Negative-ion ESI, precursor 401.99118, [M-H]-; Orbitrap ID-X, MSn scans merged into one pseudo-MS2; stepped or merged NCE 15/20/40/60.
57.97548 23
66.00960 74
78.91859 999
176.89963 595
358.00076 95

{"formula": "C17H14BrN3O2S", "fragments": "358.00076 C16H13BrN3S-, 176.89963 C2BrN3S-, 78.91859 Br-", "rdbe": "12", "class": "Triazoles", "groups": "carboxylic acid; thioether; benzene ring; aryl bromide", "smiles": "O=C(O)CSc1nnc(Br)n1-c1ccc(C2CC2)c2ccccc12", "name": "Lesinurad"}
